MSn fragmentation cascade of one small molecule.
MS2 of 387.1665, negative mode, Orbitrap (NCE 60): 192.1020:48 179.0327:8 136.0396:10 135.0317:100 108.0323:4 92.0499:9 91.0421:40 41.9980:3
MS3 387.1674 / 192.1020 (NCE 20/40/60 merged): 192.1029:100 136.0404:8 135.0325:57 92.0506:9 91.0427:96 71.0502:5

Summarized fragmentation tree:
C19H23N4O5-, minus C8H9N3O3 gives C11H14NO2-
adduct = [M-H]-
formula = C19H24N4O5
smiles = CCCCOC(=O)c1ccc(NC(=O)CNC(=O)c2cn(C)nc2OC)cc1
